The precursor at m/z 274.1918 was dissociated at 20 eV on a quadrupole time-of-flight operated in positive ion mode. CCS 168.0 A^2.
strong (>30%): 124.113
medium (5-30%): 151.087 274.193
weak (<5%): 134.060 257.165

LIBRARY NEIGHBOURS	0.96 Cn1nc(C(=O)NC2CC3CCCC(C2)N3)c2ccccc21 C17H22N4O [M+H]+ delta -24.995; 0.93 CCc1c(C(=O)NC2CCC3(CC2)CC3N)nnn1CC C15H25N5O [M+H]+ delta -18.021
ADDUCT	[M+H]+
FORMULA	C16H23N3O
FRAGMENTS	151.087 C8H11N2O+; 134.060 C8H8NO+; 124.113 C8H14N+
SMILES	Cc1cnc(C(=O)NC2CCC3(CC2)CC3N)cc1C
